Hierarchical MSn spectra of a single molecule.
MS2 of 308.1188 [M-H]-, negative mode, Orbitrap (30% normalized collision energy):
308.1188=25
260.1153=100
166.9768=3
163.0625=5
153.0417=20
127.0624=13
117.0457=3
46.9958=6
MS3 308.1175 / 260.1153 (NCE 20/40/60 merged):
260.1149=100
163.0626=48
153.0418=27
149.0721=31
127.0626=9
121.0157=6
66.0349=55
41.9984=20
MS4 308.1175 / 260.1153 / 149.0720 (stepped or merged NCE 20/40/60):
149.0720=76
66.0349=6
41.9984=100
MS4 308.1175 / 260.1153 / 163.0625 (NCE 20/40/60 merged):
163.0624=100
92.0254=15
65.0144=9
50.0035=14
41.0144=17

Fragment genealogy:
C13H18N5O2S-, minus CH4S gives C12H14N5O2-, minus C4H5N3O gives C8H9N2O-
C13H18N5O2S-, minus CH4S gives C12H14N5O2-, minus C5H7NO gives C7H7N4O-
{"formula": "C13H19N5O2S", "smiles": "COCc1nc(NC(=O)C(CCSC)n2cccc2)n[nH]1"}
